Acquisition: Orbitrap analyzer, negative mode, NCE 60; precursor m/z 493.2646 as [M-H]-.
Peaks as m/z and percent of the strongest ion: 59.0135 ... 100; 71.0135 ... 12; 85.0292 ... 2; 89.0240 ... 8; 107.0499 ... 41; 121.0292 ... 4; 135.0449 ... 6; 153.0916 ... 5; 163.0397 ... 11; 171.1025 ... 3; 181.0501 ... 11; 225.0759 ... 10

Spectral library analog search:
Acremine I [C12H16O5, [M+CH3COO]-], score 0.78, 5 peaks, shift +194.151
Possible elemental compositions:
C21H43F4N2O2PS (0.0 ppm), C28H44ClO3P (+0.4 ppm), C23H42O11 (-1.7 ppm); 81 CHNOPSFCl formulas within 5 ppm
What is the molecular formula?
C23H42O11
MS2 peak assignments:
225.0759 C11H13O5-, 181.0501 C9H9O4-, 163.0397 C9H7O3-, 135.0449 C8H7O2-, 107.0499 C7H7O-, 89.0240 C3H5O3-, 71.0135 C3H3O2-, 59.0135 C2H3O2-
How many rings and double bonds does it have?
3
Suggested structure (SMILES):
CCC(C)C(CC(O)CC(=O)O)OC(=O)CC(O)CC(OC1OC(CO)C(O)C1O)C(C)CC
